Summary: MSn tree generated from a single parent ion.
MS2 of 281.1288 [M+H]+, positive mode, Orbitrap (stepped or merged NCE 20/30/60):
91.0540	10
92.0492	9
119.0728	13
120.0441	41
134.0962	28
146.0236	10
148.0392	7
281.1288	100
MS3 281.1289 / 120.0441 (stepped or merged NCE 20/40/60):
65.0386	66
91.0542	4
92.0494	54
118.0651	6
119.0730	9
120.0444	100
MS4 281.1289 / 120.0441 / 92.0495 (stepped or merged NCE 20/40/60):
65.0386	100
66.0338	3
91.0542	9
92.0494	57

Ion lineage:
C17H17N2O2+, minus C10H11NO gives C7H6NO+, minus CO gives C6H6N+
Formula	C17H16N2O2
Class	Benzodiazepines / 1,4-benzodiazepines
Name	cyclopeptine
Smiles	CN1C(=O)c2ccccc2NC(=O)C1Cc1ccccc1
